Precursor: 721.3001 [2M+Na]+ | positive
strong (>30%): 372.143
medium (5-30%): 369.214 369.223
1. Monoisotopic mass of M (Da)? 349.1539
2. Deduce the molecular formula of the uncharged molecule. C19H19N5O2
3. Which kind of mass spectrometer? Bruker timsTOF Pro 2
4. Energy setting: 40 eV
5. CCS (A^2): 262.7
